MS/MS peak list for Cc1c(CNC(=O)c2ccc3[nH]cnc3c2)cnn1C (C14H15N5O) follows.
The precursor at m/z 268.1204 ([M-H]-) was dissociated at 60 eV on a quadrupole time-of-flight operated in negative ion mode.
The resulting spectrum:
+++ (> 30 %):
115.0294	116.0373	117.0442	142.0399
++ (5–30 %):
90.0345
Collision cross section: 174.2
